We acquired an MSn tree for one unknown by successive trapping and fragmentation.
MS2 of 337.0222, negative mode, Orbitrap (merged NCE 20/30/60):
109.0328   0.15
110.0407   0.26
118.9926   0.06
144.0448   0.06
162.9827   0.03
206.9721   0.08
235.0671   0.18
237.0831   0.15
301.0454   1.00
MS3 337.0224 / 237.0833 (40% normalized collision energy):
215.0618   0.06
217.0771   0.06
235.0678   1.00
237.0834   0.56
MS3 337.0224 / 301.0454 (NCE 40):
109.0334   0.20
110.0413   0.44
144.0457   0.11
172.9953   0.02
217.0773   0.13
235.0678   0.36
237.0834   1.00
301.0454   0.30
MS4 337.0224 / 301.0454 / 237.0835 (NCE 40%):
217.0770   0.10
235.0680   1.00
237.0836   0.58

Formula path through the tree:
C15H11ClFN2O2S-, minus ClH gives C15H10FN2O2S-
{"adduct": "[M+Cl]-", "formula": "C15H11FN2O2S", "smiles": "c1(NS(=O)(=O)c2ccc3ncccc3c2)cccc(F)c1"}
